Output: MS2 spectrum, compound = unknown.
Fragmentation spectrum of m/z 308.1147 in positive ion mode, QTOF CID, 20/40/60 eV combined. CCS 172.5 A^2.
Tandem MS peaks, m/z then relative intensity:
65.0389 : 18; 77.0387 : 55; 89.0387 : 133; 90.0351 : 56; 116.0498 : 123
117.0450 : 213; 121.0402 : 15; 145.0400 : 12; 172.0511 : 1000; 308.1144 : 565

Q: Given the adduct [M+H]+, what is the neutral mass? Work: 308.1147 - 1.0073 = 307.1074 Da.
Elemental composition C16H13N5O2 (+1.6 ppm, RDBE 13), picked from 39 formulas within 10 ppm.
Fragment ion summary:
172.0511 C9H6N3O+, loss of C7H8N2O
117.0450 C7H5N2+, loss of C9H9N3O2
90.0351 C6H4N+, loss of C10H10N4O2
77.0387 C6H5+, loss of C10H9N5O2; phenyl
What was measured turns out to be O=C(c1cnn(-c2ccccc2)n1)N1CCOc2ncccc21, i.e. C16H13N5O2.
